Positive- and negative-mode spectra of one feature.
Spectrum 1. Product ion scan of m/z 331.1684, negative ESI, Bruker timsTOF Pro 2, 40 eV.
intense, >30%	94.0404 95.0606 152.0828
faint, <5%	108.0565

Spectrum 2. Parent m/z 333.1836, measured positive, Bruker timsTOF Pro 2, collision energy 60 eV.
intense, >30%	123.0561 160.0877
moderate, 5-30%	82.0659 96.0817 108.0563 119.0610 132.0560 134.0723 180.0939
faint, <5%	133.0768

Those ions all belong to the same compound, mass 332.1757 from 331.1684 as [M-H]-, 332.1763 from 333.1836 as [M+H]+.
- Candidate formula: C16H21FN6O
- Which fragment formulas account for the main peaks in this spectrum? from the [M-H]- precursor, 152.0828 C7H10N3O-, 95.0606 C5H7N2-, 94.0404 C4H4N3-
- Output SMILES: CCc1cc(C(=O)N(C)CC2CC(F)CN2c2ccncn2)[nH]n1
